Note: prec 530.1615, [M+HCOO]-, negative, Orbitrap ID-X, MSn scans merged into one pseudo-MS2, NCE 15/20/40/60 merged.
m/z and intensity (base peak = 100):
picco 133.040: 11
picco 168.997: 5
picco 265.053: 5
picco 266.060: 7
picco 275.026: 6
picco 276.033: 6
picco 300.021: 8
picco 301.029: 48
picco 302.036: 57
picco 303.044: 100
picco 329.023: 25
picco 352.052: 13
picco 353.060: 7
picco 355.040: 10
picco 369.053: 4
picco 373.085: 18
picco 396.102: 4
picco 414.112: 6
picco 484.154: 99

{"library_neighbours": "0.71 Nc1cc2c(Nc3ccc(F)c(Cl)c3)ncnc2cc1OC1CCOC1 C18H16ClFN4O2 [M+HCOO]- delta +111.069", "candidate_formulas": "C24H25ClFN5O3 (+0.6 ppm), C20H30ClF2NO8 (+1.0 ppm), C25H25F6NS (+4.3 ppm), C23H22F3N7S (+4.8 ppm); 156 CHNOPSFCl formulas within 5 ppm", "formula": "C24H25ClFN5O3", "fragments": "484.154 C24H24ClFN5O3-, 265.053 C14H6FN4O-", "class": "Organoheterocyclic compounds > Diazanaphthalenes > Benzodiazines", "groups": "amide, tertiary amine, aniline nitrogen, benzene ring, pyrimidine, aryl fluoride, aryl chloride", "name": "Afatinib", "smiles": "CN(C)CC=CC(=O)Nc1cc2c(Nc3ccc(F)c(Cl)c3)ncnc2cc1OC1CCOC1"}
